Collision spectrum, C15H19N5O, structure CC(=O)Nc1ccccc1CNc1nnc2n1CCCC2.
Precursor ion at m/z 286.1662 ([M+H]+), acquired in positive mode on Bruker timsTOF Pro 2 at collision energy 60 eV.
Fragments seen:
{"ms2": [[77.0387,12],[79.0544,7],[97.0511,28],[98.0586,7],[106.0654,100],[130.0655,12],[139.0983,52]]}
Ion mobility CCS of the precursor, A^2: 166.6
